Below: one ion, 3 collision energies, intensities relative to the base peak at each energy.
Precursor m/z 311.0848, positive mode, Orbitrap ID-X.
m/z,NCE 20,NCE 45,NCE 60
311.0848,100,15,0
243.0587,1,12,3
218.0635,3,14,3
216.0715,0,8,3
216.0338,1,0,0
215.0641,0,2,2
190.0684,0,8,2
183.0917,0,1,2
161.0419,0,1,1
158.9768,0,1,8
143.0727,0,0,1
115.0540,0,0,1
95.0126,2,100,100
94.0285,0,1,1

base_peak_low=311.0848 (C17H15N2O2S+); base_peak_high=95.0126 (C5H3O2+)
Adduct	[M+H]+
Fragments	243.0587 C13H11N2OS+, 95.0126 C5H3O2+
Formula	C17H14N2O2S
Smiles	Cn1c2c(sc1=NC(=O)c1ccco1)CCc1ccccc1-2
